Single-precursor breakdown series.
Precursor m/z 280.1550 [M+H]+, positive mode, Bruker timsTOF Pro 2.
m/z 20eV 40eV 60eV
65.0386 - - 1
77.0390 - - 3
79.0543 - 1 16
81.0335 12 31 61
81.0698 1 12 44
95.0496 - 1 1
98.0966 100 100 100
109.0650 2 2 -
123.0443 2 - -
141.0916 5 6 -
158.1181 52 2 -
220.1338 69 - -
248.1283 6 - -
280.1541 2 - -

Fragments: 220.1338 C13H18NO2+; 158.1181 C8H16NO2+; 98.0966 C6H12N+; 81.0698 C6H9+; 81.0335 C5H5O+; 79.0543 C6H7+
Formula: C15H21NO4
Smiles: COC(=O)C1(NC(=O)CCc2ccco2)CCCCC1
